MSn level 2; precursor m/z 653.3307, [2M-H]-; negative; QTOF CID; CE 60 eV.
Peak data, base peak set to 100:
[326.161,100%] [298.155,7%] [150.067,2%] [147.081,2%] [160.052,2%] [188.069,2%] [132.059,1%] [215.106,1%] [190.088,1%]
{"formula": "C17H21N5O2", "groups": "amide, methoxy, benzene ring, piperidine", "smiles": "COc1ccc(C(=O)N2CCCC(c3nnn[nH]3)C2)cc1C1CC1", "name": "1-(3-cyclopropyl-4-methoxybenzoyl)-3-(1H-1,2,3,4-tetrazol-5-yl)piperidine"}
